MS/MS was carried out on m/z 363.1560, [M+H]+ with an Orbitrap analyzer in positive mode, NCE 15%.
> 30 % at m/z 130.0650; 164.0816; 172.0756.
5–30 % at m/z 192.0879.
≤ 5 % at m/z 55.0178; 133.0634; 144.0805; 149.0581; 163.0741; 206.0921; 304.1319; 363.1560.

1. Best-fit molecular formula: C19H18N6O2
2. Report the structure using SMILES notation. COc1ccc(NC(=O)CCc2c[nH]c3ccccc23)cc1-n1cnnn1
